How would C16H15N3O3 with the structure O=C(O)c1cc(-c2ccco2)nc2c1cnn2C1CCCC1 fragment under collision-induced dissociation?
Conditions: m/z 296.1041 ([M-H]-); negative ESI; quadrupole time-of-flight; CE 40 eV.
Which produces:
HIGH:
169.077,183.044,252.115
MID:
197.072,197.109,225.104
LOW:
155.049,170.059,195.093,196.065
